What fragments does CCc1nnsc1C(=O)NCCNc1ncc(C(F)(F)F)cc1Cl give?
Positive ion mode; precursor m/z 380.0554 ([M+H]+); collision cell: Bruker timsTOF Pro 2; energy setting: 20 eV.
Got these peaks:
113.0061:31 156.0486:23 223.0252:100[C8H7ClF3N2+] 240.0520:9 266.0315:71 318.0631:15[C11H11F3N5OS+] 352.0499:19 380.0567:9[C13H14ClF3N5OS+]
